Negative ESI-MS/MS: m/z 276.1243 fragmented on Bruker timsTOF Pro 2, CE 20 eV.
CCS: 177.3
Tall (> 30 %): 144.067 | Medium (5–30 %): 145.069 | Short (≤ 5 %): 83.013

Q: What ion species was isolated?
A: [M-H]-
Q: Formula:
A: C15H19NO4
Q: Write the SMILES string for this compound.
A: Cc1ccc(CC(=O)N2CCOCC2CC(=O)O)cc1
